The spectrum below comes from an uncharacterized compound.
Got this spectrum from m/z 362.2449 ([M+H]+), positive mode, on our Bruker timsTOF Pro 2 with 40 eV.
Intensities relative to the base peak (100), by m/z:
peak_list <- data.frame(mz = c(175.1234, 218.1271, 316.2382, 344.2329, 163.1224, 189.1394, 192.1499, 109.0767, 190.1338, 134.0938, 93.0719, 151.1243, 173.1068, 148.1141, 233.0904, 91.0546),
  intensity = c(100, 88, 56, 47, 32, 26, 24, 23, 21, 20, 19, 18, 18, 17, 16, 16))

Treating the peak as [M+H]+ leaves a neutral of 362.2449 - 1.0073 = 361.2376 Da.
Q: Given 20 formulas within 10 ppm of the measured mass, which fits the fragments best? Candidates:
C17H32FN3O4 -0.2 ppm, 58%
C20H31N3O3 +3.0 ppm, 58%
C18H33F2N3S +3.6 ppm, 45%
C18H28FN7 -3.9 ppm, 56%
C13H28FN9O2 +7.3 ppm, 48%
Fragment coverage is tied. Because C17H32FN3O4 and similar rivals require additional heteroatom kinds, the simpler C20H31N3O3 is chosen (+3.0 ppm; RDBE 7).
Formulas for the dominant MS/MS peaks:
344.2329 C20H30N3O2+, loss of water (H2O)
316.2382 C19H30N3O+, loss of formic acid (or H2O + CO) (CH2O2)
192.1499 C11H18N3+, loss of C9H14O3
190.1338 C11H16N3+, loss of C9H16O3
175.1234 C11H15N2+, loss of C9H17NO3
173.1068 C11H13N2+, loss of C9H19NO3
163.1224 C10H15N2+, loss of C10H17NO3
151.1243 C9H15N2+, loss of C11H17NO3
93.0719 C7H9+, loss of C13H23N3O3
Substructures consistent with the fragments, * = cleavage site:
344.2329 *C(=O)CC(C)(CC(C)C)C(=O)N1CCc2nc(C(C)(C)C)ncc2C1
316.2382 *CC(C)(CC(C)C)C(=O)N1CCc2nc(C(C)(C)C)ncc2C1
192.1499 *N1CCc2nc(C(C)(C)C)ncc2C1
190.1338 *N1CCc2nc(C(C)(C)C)ncc2C1
The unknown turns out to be 3-{2-tert-butyl-5H,6H,7H,8H-pyrido[4,3-d]pyrimidine-6-carbonyl}-3,5-dimethylhexanoic acid; its formula is C20H31N3O3 and its SMILES is CC(C)CC(C)(CC(=O)O)C(=O)N1CCc2nc(C(C)(C)C)ncc2C1.
